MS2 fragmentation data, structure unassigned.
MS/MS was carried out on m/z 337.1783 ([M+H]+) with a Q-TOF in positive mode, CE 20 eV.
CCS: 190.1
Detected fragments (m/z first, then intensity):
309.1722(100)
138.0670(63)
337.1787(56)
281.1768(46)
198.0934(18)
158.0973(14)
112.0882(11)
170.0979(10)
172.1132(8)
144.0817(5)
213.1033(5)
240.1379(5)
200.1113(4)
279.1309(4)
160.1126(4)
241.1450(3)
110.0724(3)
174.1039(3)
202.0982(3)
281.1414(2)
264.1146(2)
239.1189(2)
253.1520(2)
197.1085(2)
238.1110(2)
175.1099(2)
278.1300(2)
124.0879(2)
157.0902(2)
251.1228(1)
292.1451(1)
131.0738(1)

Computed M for [M+H]+: 337.1783 - 1.0073 = 336.1710
At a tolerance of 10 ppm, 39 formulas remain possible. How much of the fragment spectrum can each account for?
C15H21FN6O2 +0.1 ppm, 81%
C10H22ClFN10 +2.6 ppm, 78%
C18H20N6O +3.5 ppm, 96%
C10H24N8O3S +5.4 ppm, 83%
C17H24N2O5 +7.4 ppm, 65%
Best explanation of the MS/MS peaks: C18H20N6O (+3.5 ppm, RDBE 12).
Assigned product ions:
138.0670 C6H8N3O+, loss of C12H13N3
112.0882 C5H10N3+, loss of C13H11N3O
110.0724 C5H8N3+, loss of C13H13N3O
Substructures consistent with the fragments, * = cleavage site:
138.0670 *C(=O)Nc1cc(C)nn1C
112.0882 *Nc1cc(C)nn1C
110.0724 *Nc1cc(C)nn1C
Everything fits 5-cyclopropyl-N-(1,3-dimethyl-1H-pyrazol-5-yl)-1-(4-methylphenyl)-1H-1,2,3-triazole-4-carboxamide, C18H20N6O, SMILES Cc1ccc(-n2nnc(C(=O)Nc3cc(C)nn3C)c2C2CC2)cc1.
